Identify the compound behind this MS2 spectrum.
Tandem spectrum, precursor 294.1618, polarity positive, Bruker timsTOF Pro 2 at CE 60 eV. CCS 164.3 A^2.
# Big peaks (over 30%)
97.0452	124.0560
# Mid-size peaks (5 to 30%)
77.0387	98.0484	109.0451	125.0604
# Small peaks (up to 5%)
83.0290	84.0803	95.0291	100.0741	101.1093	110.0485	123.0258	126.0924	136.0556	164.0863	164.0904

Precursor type [M+H]+; M(neutral) = 294.1618 - 1.0073 = 293.1545 Da.
formula_candidates=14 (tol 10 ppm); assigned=C15H20FN3O2; error=+1.9 ppm; rdbe=7
Fragment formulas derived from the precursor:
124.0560 C7H7FN+, loss of C8H14N2O2
109.0451 C7H6F+, loss of C8H15N3O2; fluorobenzyl
97.0452 C6H6F+, loss of C9H15N3O2
84.0803 C5H10N+, loss of C10H11FN2O2
77.0387 C6H5+, loss of C9H16FN3O2; phenyl
These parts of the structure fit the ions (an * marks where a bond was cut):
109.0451 *C(*)c1ccc(F)cc1
97.0452 *c1ccc(F)cc1
77.0387 *c1ccc(*)cc1
Assigned: 2-(4-acetyl-1,4-diazepan-1-yl)-2-(4-fluorophenyl)acetamide / C15H20FN3O2 / CC(=O)N1CCCN(C(C(N)=O)c2ccc(F)cc2)CC1
Alternative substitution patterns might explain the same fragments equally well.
